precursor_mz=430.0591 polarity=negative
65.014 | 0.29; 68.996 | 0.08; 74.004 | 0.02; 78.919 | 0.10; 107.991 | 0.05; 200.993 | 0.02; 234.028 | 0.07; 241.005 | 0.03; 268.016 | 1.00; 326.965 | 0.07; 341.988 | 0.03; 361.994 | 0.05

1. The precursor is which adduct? [M-H]-
2. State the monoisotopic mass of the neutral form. 431.0664
3. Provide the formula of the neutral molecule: C19H12F3N5O2S
4. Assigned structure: O=C(NN=Cc1cccc(O)c1)c1cc2nc(-c3cccs3)cc(C(F)(F)F)n2n1
5. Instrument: Orbitrap ID-X, MSn scans merged into one pseudo-MS2
6. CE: NCE 20/30/40/60 merged
